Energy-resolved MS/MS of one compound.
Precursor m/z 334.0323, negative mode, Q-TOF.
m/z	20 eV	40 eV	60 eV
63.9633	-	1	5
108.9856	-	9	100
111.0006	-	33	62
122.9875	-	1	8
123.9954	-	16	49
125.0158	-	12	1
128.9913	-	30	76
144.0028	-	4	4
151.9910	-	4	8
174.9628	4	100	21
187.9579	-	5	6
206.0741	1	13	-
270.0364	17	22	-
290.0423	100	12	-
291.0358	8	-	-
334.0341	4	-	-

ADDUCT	[M-H]-
FRAGMENTS	290.0423 C12H14ClFNO2S-; 270.0364 C12H13ClNO2S-; 174.9628 C6H4ClO2S-; 128.9913 C6H3ClF-; 111.0006 C6H4Cl-
FORMULA	C13H15ClFNO4S
SMILES	CC1C(C(=O)O)CCCN1S(=O)(=O)c1ccc(Cl)cc1F
